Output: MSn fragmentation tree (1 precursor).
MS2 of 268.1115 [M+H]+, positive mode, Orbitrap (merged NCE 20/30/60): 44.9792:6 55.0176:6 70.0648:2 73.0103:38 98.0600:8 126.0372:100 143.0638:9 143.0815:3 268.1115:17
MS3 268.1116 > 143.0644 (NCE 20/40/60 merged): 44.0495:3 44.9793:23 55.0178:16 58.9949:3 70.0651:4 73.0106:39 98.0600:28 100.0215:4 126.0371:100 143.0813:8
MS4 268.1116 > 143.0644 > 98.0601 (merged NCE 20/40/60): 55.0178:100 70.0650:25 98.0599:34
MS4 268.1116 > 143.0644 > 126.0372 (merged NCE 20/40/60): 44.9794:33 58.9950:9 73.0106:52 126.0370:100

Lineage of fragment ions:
C12H18N3O2S+ -(C6H7NO2)-> C6H11N2S+ -(H3N)-> C6H8NS+
- Which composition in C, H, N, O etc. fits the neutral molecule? C12H17N3O2S
- What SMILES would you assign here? Cc1cnc(C(C)NC(=O)C2CCCC(=O)N2)s1
